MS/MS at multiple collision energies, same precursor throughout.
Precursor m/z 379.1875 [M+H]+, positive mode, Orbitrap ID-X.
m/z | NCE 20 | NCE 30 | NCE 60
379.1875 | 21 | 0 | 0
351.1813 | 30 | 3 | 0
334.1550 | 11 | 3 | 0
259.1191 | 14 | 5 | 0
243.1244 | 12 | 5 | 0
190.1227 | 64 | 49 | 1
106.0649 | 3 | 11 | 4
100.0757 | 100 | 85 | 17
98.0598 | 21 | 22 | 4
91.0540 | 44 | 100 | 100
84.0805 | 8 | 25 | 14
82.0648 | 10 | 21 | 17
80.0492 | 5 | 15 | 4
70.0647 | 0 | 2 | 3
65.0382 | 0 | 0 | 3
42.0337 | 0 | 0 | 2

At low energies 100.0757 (C5H10NO+) dominates the spectrum; 91.0540 (C7H7+) does so at high energies.
1. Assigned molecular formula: C20H22N6O2
2. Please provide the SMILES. c1ccc(-c2nn[nH]n2)cc1NC(=O)CN1CCC(OCc2ccccc2)C1
